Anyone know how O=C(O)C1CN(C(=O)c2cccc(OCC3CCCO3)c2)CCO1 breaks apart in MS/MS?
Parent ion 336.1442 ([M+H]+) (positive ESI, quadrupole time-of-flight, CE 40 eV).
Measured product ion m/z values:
121.0293 100 C7H5O2+
205.0870 79 C12H13O3+
93.0340 15 C6H5O+
133.0659 4 C9H9O+
85.0654 3 C5H9O+
Ion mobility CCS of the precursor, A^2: 172.6
